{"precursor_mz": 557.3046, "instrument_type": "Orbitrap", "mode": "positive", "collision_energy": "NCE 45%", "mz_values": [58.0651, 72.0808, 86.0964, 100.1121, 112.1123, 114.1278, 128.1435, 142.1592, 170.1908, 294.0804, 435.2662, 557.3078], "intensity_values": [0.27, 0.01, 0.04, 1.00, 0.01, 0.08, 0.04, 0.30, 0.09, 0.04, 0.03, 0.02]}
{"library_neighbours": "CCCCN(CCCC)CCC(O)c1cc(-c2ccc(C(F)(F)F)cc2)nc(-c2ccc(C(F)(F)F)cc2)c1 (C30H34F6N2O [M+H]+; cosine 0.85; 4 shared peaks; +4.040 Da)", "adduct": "[M+H]+", "formula": "C31H44N2O5S", "fragments": "170.1908 C11H24N+, 142.1592 C9H20N+, 128.1435 C8H18N+, 114.1278 C7H16N+, 100.1121 C6H14N+", "smiles": "CCCCc1oc2ccc(NS(C)(=O)=O)cc2c1C(=O)c1ccc(OCCCN(CCCC)CCCC)cc1", "name": "Dronedarone"}
